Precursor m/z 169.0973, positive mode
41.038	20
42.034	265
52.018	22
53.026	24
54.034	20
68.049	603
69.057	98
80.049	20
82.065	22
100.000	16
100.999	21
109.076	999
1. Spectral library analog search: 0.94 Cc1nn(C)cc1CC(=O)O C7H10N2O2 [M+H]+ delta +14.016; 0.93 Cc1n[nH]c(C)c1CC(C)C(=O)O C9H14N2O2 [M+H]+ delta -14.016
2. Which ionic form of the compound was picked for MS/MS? [M+H]+
3. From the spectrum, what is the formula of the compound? C8H12N2O2
4. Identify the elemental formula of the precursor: C8H13N2O2+
5. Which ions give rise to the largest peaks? 109.076 C6H9N2+
6. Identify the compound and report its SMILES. Cc1n[nH]c(C)c1CCC(=O)O
7. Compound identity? 3-(3,5-dimethyl-1H-pyrazol-4-yl)propanoic acid
8. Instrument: Orbitrap ID-X
9. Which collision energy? NCE 60%
